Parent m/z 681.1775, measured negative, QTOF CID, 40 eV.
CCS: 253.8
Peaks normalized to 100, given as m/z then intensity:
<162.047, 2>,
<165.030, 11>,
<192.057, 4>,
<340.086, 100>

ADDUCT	[2M-H]-
NEUTRAL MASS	341.0924
PRECURSOR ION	C32H23F2N10O6-
FRAGMENTS	340.086 C16H11FN5O3-; 165.030 C7H5N2O3-
FORMULA	C16H12FN5O3
RDBE	13
GROUPS	amide; nitro; benzene ring; aryl fluoride
SMILES	O=C(NCc1nc(-c2ccc(F)cc2)n[nH]1)c1ccc([N+](=O)[O-])cc1
